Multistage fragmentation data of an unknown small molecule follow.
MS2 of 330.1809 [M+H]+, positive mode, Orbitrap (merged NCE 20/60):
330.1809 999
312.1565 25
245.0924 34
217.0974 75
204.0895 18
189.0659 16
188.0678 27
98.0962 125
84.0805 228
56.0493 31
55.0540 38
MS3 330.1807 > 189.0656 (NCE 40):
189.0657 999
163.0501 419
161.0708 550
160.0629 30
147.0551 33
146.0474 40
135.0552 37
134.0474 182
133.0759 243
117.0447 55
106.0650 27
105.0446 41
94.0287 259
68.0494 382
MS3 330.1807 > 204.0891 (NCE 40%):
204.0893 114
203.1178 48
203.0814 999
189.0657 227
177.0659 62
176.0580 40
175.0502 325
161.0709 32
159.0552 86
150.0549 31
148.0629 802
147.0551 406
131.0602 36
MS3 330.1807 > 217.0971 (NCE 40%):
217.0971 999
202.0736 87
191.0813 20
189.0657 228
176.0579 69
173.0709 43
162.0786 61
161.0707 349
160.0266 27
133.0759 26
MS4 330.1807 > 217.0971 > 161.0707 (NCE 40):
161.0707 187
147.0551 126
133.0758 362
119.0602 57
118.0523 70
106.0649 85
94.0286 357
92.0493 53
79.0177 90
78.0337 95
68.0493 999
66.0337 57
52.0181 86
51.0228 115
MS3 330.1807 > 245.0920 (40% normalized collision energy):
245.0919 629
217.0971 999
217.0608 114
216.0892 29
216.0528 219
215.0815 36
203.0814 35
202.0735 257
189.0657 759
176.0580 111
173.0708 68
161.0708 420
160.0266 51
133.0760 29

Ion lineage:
C18H24N3O3+ -(C8H15NO)-> C10H9N2O2+
C18H24N3O3+ -(C7H12NO)-> C11H12N2O2+
C18H24N3O3+ -(C6H11NO)-> C12H13N2O2+ -(C3H4O)-> C9H9N2O+
C18H24N3O3+ -(C5H11N)-> C13H13N2O3+
Provide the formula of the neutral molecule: C18H23N3O3
Which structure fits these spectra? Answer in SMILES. O1CCOc2cc3c(cc21)nc(CC)n3CC(=O)N1CCCCC1
